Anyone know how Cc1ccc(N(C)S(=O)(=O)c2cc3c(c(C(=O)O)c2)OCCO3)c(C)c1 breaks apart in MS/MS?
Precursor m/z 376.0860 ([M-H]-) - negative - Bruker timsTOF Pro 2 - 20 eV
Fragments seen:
strong (above 30% of base peak): m/z 197.999 199.007 332.097
medium (5-30%): m/z 134.097 198.059
CCS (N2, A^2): 191.1
